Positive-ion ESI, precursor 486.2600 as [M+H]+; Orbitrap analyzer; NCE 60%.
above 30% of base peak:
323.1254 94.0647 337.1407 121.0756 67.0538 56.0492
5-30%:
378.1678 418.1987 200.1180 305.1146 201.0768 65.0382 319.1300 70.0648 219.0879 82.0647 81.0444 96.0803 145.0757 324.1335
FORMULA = C27H31N7O2
SMILES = n1(C2CCCC2)c(=O)c(C(C)=O)c(C)c2cnc(Nc3ccc(N4CCN(CC#C)CC4)cn3)nc21
NAME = Palbociclib-propargyl
